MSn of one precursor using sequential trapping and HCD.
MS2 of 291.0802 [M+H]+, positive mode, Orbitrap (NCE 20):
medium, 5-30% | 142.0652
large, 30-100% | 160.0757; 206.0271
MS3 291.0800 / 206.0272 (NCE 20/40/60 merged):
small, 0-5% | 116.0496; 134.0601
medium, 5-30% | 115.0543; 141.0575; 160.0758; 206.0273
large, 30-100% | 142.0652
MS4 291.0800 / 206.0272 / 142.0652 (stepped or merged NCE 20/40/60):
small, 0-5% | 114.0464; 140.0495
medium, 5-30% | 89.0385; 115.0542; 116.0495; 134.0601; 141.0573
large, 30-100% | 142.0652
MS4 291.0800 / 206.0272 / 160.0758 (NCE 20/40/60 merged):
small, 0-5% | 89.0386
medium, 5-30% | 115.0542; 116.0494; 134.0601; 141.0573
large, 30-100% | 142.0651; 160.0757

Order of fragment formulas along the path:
C14H15N2O3S+, minus C4H7NO gives C10H8NO2S+, minus O2S gives C10H8N+
Molecular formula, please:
C14H14N2O3S
Write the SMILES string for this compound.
O=C(NS(=O)(=O)Cc1cccc2cccnc12)C1CC1
